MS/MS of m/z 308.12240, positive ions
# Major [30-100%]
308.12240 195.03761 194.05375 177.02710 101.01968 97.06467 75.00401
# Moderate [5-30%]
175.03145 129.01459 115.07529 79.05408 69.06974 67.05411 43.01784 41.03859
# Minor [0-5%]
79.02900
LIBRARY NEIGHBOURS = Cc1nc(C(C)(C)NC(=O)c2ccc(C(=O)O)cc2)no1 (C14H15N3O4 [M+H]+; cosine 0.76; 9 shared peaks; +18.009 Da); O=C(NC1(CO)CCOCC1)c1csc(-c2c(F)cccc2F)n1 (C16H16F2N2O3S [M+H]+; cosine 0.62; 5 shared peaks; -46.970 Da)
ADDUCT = [M+H]+
FORMULA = C12H16F3N3O3
FRAGMENTS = 194.05375 C6H7F3N3O+, 177.02710 C6H4F3N2O+, 115.07529 C6H11O2+, 97.06467 C6H9O+, 79.05408 C6H7+, 69.06974 C5H9+, 43.01784 C2H3O+, 41.03859 C3H5+
SMILES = Cc1c(C(=O)NC2(CCO)CCOC2)n[nH]c1C(F)(F)F
INSTRUMENT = Orbitrap ID-X, MSn scans merged into one pseudo-MS2
COLLISION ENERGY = merged NCE 20/30/40/60
